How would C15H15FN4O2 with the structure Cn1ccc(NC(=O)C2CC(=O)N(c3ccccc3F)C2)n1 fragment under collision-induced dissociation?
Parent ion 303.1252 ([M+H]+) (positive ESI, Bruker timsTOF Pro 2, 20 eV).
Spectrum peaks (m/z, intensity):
S, above 30% of base peak	180.0775 [C8H10N3O2+]
M, 5-30%	124.0564 [C7H7FN+] 152.0826 303.1260 [C15H16FN4O2+]
W, below 5%	98.0721 [C4H8N3+] 285.1155 [C15H14FN4O+]
Ion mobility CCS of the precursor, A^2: 169.3
